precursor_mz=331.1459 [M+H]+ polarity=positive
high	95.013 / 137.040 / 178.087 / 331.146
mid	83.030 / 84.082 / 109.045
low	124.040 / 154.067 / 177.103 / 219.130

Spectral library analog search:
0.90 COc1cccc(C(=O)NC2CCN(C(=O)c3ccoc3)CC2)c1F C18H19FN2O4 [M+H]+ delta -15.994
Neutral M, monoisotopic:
330.1380
Formulas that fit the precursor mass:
C18H19FN2O3 (+2.0 ppm), C17H24ClFO3 (-3.6 ppm), C10H18N8O5 (-4.2 ppm), C15H23FN2O3S (-8.2 ppm), C15H20F6O (-9.7 ppm); 58 CHNOPSFCl formulas within 10 ppm
What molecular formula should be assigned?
C18H19FN2O3
Contained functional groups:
amide, benzene ring, piperidine, furan, aryl fluoride
Enter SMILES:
Cc1ccc(F)c(C(=O)NC2CCN(C(=O)c3ccoc3)CC2)c1
Instrument:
Bruker timsTOF Pro 2
Collision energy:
stepped 20/40/60 eV
Collision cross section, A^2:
179.1
